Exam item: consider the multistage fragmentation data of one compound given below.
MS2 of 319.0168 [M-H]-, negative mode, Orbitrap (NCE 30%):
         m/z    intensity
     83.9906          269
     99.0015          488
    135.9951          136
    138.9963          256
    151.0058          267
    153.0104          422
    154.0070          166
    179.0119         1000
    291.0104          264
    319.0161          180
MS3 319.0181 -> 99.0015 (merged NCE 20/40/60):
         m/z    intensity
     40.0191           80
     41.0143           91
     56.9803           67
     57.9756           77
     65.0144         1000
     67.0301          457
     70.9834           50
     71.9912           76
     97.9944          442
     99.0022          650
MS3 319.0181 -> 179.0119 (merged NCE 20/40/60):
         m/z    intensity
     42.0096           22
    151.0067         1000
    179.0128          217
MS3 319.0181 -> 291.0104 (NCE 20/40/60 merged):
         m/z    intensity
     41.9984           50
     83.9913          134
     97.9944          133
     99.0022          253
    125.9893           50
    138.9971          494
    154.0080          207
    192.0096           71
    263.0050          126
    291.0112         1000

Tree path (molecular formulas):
C12H8ClN6OS- -(C9H5ClN4O)-> C3H3N2S-
C12H8ClN6OS- -(C5H4N2OS)-> C7H4ClN4-
C12H8ClN6OS- -(N2)-> C12H8ClN4OS-
{"formula": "C12H9ClN6OS", "smiles": "O=C(Cn1nnnc1-c1ccc(Cl)cc1)Nc1nccs1", "name": "2-[5-(4-chlorophenyl)-1H-tetraazol-1-yl]-N-(1,3-thiazol-2-yl)acetamide"}
